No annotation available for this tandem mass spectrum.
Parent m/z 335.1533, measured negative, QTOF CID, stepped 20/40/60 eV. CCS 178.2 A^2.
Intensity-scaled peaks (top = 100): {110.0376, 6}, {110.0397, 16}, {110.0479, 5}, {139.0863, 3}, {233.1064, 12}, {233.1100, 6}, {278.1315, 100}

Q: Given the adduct [M-H]-, what is the neutral mass? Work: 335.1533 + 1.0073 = 336.1606 Da.
Formula: C16H21FN4O3, +2.4 ppm, RDBE 8 (one of 43 candidates at 10 ppm).
My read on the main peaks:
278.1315 C14H17FN3O2-, loss of C2H3NO
233.1100 C13H14FN2O-, loss of C3H6N2O2
139.0863 C7H11N2O-, loss of C9H9FN2O2
110.0479 C5H6N2O-, loss of C11H14FN2O2
110.0397 C6H5FN-, loss of C10H15N3O3
Explained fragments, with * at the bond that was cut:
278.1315 *NC(=O)CN1CCC(C(=O)Nc2ccc(F)cc2)CC1
233.1100 *CN1CCC(C(=O)Nc2ccc(F)cc2)CC1
110.0397 *Nc1ccc(F)cc1
Everything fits CNC(=O)NC(=O)CN1CCC(C(=O)Nc2ccc(F)cc2)CC1, a C16H21FN4O3 molecule.
